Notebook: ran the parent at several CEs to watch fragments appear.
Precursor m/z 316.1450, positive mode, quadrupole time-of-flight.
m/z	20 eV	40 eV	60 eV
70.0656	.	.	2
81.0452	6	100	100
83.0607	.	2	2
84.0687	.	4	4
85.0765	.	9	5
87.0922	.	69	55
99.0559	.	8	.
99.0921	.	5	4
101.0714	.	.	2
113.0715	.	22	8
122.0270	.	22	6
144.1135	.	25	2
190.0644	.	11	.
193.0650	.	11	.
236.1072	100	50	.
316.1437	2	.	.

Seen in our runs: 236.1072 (C8H18N3O3S+) tops the low-energy scan, 81.0452 (C4H5N2+) tops the high-energy scan.
adduct: [M+H]+
fragments: 236.1072 C8H18N3O3S+, 193.0650 C6H13N2O3S+, 190.0644 C6H12N3O2S+, 144.1135 C6H14N3O+, 122.0270 C3H8NO2S+, 113.0715 C5H9N2O+, 87.0922 C4H11N2+, 81.0452 C4H5N2+
formula: C12H21N5O3S
smiles: CCS(=O)(=O)NCC(=O)N1CCN(Cc2cn[nH]c2)CC1
